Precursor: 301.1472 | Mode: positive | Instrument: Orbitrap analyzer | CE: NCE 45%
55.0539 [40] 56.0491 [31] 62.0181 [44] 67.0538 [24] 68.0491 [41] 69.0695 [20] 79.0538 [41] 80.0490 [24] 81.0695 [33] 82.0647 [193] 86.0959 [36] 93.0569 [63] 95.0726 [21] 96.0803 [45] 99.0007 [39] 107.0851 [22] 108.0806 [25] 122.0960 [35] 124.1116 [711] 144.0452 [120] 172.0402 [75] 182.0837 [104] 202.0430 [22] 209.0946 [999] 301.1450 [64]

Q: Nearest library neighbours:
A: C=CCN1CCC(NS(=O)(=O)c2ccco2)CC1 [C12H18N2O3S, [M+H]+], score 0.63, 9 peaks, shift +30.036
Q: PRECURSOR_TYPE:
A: [M+H]+
Q: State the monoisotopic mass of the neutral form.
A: 300.1409
Q: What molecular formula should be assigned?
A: C16H20N4S
Q: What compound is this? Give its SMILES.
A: CC1CC(Nc2nc(-c3ccccc3)ns2)CN1C1CC1
